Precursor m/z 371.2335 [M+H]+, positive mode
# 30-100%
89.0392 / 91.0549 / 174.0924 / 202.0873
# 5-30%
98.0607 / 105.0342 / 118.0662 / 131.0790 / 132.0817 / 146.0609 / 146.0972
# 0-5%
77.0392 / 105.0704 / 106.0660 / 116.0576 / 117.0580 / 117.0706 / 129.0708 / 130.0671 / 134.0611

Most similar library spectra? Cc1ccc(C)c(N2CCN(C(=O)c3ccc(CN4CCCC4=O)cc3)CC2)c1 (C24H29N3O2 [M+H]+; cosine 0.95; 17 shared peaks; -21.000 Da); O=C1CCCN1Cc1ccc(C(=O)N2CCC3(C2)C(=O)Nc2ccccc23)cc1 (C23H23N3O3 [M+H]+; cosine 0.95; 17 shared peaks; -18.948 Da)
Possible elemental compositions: C13H32FN6O3P (+1.3 ppm), C22H30N2O3 (+1.6 ppm), C22H33ClF2 (+6.3 ppm), C16H35ClN2O5 (+7.5 ppm), C15H35N2O6P (+8.0 ppm); 42 CHNOPSFCl formulas within 10 ppm
Q: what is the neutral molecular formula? C22H30N2O3
Major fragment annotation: 202.0873 C12H12NO2+; 174.0924 C11H12NO+; 146.0972 C10H12N+; 132.0817 C9H10N+; 105.0342 C7H5O+; 98.0607 C5H8NO+; 91.0549 C7H7+; 89.0392 C7H5+
Detected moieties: amide; lactam; benzene ring; piperidine
Propose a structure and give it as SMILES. O=C1CCCN1Cc1ccc(C(=O)N2CCC(OC3CCCC3)CC2)cc1
Instrument: Bruker timsTOF Pro 2
CE: 60 eV
Collision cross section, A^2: 203.7
